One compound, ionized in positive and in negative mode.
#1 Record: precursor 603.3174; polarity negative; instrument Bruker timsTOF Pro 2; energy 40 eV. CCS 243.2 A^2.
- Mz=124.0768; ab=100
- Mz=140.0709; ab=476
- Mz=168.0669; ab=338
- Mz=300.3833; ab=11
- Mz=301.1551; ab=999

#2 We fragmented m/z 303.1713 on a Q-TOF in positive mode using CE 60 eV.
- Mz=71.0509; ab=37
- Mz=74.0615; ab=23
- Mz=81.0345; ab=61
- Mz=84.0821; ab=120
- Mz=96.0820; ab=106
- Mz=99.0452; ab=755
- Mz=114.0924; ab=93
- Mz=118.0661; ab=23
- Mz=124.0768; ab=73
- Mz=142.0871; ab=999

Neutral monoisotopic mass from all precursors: 302.1623 from 603.3174 as [2M-H]-; 302.1640 from 303.1713 as [M+H]+.
formula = C17H22N2O3
fragments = from the [M+H]+ precursor, 142.0871 C7H12NO2+; 114.0924 C6H12NO+; 99.0452 C5H7O2+; 96.0820 C6H10N+; 84.0821 C5H10N+
smiles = O=C(O)C1CCCN(CC(=O)N2CCCc3ccccc32)C1
